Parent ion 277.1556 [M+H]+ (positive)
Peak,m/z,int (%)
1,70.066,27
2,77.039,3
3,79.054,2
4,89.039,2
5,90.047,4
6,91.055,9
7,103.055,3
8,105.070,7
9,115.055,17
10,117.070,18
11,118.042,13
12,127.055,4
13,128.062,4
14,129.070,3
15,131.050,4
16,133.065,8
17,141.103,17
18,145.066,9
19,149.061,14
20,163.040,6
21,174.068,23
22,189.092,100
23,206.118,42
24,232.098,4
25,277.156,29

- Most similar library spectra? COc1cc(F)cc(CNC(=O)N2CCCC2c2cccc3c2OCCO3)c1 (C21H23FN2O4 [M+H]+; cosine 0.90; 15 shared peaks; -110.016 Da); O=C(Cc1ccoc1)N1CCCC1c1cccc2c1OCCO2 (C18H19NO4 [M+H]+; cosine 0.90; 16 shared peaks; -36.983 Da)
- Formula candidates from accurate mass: C14H25ClO3 (-3.3 ppm), C15H20N2O3 (+3.4 ppm), C15H20F4 (-6.5 ppm); 15 CHNOPSFCl formulas within 10 ppm
- Formula: C15H20N2O3
- Write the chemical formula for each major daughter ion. 206.118 C12H16NO2+; 189.092 C12H13O2+; 174.068 C11H10O2+; 149.061 C9H9O2+; 141.103 C7H13N2O+; 117.070 C9H9+; 115.055 C9H7+; 70.066 C4H8N+
- Give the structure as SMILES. CCNC(=O)N1CCCC1c1cccc2c1OCCO2
- Instrument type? Bruker timsTOF Pro 2
- CE: stepped 20/40/60 eV
- Collision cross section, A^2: 161.7
